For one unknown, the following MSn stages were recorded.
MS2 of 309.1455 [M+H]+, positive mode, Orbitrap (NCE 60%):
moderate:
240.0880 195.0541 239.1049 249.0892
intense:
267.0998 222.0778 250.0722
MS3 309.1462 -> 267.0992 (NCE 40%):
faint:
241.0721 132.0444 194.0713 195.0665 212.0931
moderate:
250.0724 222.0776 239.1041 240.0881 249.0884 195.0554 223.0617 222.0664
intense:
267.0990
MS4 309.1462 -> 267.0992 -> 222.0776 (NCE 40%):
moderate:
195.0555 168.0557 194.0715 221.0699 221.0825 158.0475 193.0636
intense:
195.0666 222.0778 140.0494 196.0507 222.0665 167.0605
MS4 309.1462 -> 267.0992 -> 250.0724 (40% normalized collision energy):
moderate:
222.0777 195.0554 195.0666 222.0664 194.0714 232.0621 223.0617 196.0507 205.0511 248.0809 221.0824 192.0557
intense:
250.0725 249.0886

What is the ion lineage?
C16H17N6O+ -(C3H6)-> C13H11N6O+ -(CH3NO)-> C12H8N5+
C16H17N6O+ -(C3H6)-> C13H11N6O+ -(H3N)-> C13H8N5O+
formula	C16H16N6O
smiles	CC(C)n1nc(-c2cc3cc(O)ccc3[nH]2)c2c(N)ncnc21
